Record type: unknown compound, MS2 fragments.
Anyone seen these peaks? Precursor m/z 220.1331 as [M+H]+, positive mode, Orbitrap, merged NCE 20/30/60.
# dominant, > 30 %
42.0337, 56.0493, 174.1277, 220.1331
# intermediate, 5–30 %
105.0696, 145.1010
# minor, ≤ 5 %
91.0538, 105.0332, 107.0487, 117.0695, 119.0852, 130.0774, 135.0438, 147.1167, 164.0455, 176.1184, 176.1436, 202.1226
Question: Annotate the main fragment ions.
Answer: 174.1277 C12H16N+, 145.1010 C11H13+, 105.0696 C8H9+, 56.0493 C3H6N+, 42.0337 C2H4N+
Question: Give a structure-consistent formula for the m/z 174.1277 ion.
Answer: C12H16N+
Question: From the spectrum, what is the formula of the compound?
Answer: C13H17NO2
Question: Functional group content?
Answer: carboxylic acid; secondary amine; benzene ring; piperidine
Question: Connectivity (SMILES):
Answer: Cc1cccc(C2(C(=O)O)CCNCC2)c1
